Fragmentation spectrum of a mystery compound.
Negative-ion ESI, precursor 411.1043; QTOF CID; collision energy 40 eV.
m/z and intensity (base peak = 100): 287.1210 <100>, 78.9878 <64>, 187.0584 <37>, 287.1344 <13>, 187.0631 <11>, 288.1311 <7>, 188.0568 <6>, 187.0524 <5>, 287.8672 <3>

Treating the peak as [M+HCOO]- leaves a neutral of 411.1043 - 44.9982 = 366.1061 Da.
formula_candidates=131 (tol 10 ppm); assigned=C17H19FN2O4S; error=+3.1 ppm; rdbe=9
Explaining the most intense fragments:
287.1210 C16H16FN2O2-, loss of C2H4O4S
78.9878 CH3O2S-, loss of C17H17FN2O4
Portions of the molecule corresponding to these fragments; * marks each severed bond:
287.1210 *N(C)CC(=O)NCc1ccc(Oc2ccc(F)cc2)cc1
78.9878 *S(C)(=O)=O
Taken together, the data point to CN(CC(=O)NCc1ccc(Oc2ccc(F)cc2)cc1)S(C)(=O)=O (C17H19FN2O4S).
